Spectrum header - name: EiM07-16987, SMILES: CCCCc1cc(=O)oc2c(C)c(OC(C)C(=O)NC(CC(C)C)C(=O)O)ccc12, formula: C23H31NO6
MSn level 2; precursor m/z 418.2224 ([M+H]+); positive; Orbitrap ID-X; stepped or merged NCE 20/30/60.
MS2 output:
**S over 30%** 86.096 / 233.117 / 259.132
**M 5 to 30%** 112.112 / 145.065 / 175.075 / 177.055 / 187.112 / 190.062 / 203.070 / 372.217 / 418.222
**W up to 5%** 56.049 / 81.070 / 83.013 / 117.070 / 132.102 / 158.117 / 203.106 / 231.138
